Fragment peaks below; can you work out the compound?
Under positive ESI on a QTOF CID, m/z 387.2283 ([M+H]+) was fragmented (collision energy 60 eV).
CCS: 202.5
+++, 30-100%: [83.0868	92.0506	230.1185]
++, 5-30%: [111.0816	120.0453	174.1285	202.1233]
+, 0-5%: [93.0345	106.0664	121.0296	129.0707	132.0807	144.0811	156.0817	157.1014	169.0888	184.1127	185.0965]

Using [M+H]+, the arithmetic 387.2283 - 1.0073 gives 386.2210 Da for M.
Neutral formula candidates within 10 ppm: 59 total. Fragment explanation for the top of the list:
C22H30N2O4 +1.2 ppm, 100%
C12H28F2N8O4 +2.2 ppm, 84%
C17H31ClN6O2 +3.4 ppm, 88%
C20H27FN6O -5.2 ppm, 99%
No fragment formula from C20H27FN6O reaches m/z 121.0296, yet C22H30N2O4 explains it as C7H5O2+.
C22H30N2O4 (+1.2 ppm, RDBE 9) gives the best fit to the product ions.
Going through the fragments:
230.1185 C14H16NO2+, loss of C8H15NO2
120.0453 C7H6NO+, loss of C15H25NO3
111.0816 C7H11O+, loss of C15H20N2O3
92.0506 C6H6N+, loss of C16H25NO4
83.0868 C6H11+, loss of C16H20N2O4
Fragments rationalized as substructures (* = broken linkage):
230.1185 *C(=O)c1cccc(NC(=O)C2CCCCC2)c1
111.0816 *C(=O)C1CCCCC1
92.0506 *Nc1cccc(*)c1
83.0868 *C1CCCCC1
Identified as N-(3-{1,9-dioxa-4-azaspiro[5.5]undecane-4-carbonyl}phenyl)cyclohexanecarboxamide (C22H30N2O4); SMILES: O=C(Nc1cccc(C(=O)N2CCOC3(CCOCC3)C2)c1)C1CCCCC1
